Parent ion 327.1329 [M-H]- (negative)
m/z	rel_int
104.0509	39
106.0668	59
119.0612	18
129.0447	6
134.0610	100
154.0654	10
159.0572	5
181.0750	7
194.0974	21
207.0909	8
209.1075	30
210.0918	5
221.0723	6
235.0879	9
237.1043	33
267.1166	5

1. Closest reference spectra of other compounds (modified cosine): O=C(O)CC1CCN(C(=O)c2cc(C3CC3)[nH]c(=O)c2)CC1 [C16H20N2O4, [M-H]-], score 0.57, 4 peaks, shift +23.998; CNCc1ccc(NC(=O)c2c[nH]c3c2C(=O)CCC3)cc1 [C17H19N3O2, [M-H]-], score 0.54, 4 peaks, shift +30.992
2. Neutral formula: C16H19F3N2O2
3. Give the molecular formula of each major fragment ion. 210.0918 C14H12NO-; 209.1075 C14H13N2-; 134.0610 C8H8NO-; 129.0447 C8H5N2-; 119.0612 C7H7N2-; 104.0509 C7H6N-
4. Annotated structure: O=C(Nc1cnc2c(c1)COCC2)C1CCCCC1C(F)(F)F
5. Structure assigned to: rac-(1R,2R)-N-{5H,7H,8H-pyrano[4,3-b]pyridin-3-yl}-2-(trifluoromethyl)cyclohexane-1-carboxamide
6. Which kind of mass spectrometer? Bruker timsTOF Pro 2
7. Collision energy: 60 eV
8. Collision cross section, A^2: 177.1
